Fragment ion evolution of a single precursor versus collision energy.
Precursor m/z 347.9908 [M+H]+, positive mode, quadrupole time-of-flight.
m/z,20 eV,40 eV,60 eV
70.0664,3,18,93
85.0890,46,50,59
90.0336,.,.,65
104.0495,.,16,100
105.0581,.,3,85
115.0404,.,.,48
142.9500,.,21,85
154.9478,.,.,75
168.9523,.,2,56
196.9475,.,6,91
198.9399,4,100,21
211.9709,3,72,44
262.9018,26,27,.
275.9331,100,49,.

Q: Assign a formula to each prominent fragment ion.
275.9331 C8H7BrNO3S+, 262.9018 C7H4BrO4S+, 198.9399 C7H4BrO2+, 154.9478 C6H4Br+, 85.0890 C5H11N+, 70.0664 C4H8N+
Which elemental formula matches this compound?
C12H14BrNO4S
Candidate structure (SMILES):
C=C(C)CN(C)S(=O)(=O)c1cc(Br)ccc1C(=O)O
